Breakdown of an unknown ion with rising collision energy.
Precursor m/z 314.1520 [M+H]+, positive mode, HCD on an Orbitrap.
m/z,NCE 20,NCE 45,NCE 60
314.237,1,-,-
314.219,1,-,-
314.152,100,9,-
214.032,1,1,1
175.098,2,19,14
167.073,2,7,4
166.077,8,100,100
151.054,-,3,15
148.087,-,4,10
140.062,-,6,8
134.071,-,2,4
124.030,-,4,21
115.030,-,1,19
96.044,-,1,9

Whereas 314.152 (C15H17FN7+) is the most intense fragment under gentle conditions, 166.077 (C8H9FN3+) prevails under harsh ones.
Fragmentation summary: 175.098 C9H11N4+, 166.077 C8H9FN3+, 124.030 C5H3FN3+
Composition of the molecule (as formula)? C15H16FN7
Structure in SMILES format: Cc1cc(N2CCN(c3ncc(F)cn3)CC2)n2nccc2n1
